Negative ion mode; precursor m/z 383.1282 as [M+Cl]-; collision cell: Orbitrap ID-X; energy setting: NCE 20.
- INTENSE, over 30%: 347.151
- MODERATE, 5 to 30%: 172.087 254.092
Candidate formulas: C20H20N4O2 (+0.5 ppm), C10H26F2N6OS2 (+3.0 ppm), C9H23ClF2N8O2 (-3.6 ppm), C18H25N2O3P (-4.3 ppm), C19H25ClN2O2 (-4.8 ppm); 32 CHNOPSFCl formulas within 5 ppm. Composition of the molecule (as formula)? C20H20N4O2. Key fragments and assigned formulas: 347.151 C20H19N4O2-, 172.087 C10H10N3-. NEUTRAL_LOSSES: ClH (hydrogen chloride) to 347.151. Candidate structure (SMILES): c1ccc2[nH]c(C)c(C=NNC(=O)CCC(=O)Nc3ccccc3)c2c1.
